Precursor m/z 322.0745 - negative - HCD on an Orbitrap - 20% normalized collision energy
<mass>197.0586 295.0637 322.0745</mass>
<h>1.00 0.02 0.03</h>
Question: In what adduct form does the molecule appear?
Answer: [M-H]-
Question: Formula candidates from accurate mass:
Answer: C13H19F2NO2S2 (-2.3 ppm), C18H14ClN3O (-2.4 ppm), C11H10F5N5O (+3.8 ppm), C12H19Cl2N3O3 (+4.4 ppm); 32 CHNOPSFCl formulas within 5 ppm
Question: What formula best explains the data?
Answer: C18H14ClN3O
Question: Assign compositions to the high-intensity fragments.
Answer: 197.0586 C11H7N3O-
Question: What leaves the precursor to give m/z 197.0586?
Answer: C7H6Cl
Question: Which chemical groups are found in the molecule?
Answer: nitrile; benzene ring; aryl chloride
Question: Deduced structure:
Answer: Cc1cccc(-c2nc(C#N)c(NCc3ccccc3Cl)o2)c1
